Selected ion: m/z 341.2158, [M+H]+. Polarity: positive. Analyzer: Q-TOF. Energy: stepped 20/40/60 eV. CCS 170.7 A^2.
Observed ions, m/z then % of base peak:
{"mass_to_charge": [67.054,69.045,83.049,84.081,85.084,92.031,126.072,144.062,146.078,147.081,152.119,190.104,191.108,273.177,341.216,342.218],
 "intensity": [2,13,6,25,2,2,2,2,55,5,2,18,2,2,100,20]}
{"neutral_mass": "340.2075", "precursor_ion": "C17H27F2N4O+", "fragments": "190.104 C9H14F2NO+; 146.078 C7H10F2N+; 84.081 C5H10N+", "diagnostic_ions": "84.081 = tetrahydropyridinium (piperidine type)", "formula": "C17H26F2N4O", "rdbe": "6", "groups": "amide; tertiary amine; piperidine; imidazole", "smiles": "C1(NC(=O)CC2CCN(CC(F)F)CC2)CCCC1n1ccnc1"}
